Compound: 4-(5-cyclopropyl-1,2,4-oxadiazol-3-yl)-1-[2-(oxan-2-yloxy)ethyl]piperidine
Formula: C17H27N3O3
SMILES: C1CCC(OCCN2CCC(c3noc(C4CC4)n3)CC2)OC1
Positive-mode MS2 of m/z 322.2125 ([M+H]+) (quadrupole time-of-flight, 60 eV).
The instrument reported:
strong (>30%): 67.055 85.065
medium (5-30%): 80.050 82.066 108.068 108.081 109.077 142.098 153.103 170.129
Ion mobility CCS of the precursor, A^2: 180.6
